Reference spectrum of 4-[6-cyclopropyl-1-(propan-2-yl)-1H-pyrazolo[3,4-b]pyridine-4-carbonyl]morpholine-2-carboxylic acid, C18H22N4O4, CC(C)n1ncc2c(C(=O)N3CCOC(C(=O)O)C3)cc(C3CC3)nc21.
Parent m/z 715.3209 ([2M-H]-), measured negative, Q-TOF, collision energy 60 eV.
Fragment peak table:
peak_mz  Rel. Int. %  label
313.168  100  C17H21N4O2-
269.140  13  C15H17N4O-
200.118  7  C12H14N3-
287.151  2  C15H19N4O2-
